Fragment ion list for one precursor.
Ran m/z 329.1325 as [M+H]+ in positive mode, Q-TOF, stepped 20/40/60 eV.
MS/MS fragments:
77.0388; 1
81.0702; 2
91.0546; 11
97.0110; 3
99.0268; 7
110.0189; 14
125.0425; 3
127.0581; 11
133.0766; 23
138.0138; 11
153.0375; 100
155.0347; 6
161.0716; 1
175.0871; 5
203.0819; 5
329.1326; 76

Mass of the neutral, [M+H]+ basis: 329.1325 - 1.0073 = 328.1252 Da
A 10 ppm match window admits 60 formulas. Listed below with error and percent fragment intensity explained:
C15H21FN2O3S -1.4 ppm, 97%
C18H20N2O2S +2.1 ppm, 97%
C8H18F2N8O2S +3.3 ppm, 86%
C11H17FN8OS +6.8 ppm, 94%
Tie-break: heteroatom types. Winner C18H20N2O2S (+2.1 ppm, RDBE 10); runner-up C15H21FN2O3S needs more element kinds.
MS2 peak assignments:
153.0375 C8H9OS+, loss of C10H12N2O
138.0138 C7H6OS+, loss of C11H15N2O
133.0766 C8H9N2+, loss of C10H12O2S
127.0581 C7H11S+, loss of C11H10N2O2
110.0189 C6H6S+, loss of C12H15N2O2
99.0268 C5H7S+, loss of C13H14N2O2
91.0546 C7H7+, loss of C11H14N2O2S; benzyl/tropylium
Observed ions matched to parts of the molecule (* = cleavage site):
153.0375 *C(=O)c1cc(C)c(CC)s1
133.0766 *Nc1ccc2c(c1)CCN2*
127.0581 *c1cc(C)c(CC)s1
99.0268 *c1cc(C)c(*)s1
In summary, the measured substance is c12cc(NC(=O)c3cc(C)c(CC)s3)ccc1N(C(C)=O)CC2, of composition C18H20N2O2S.
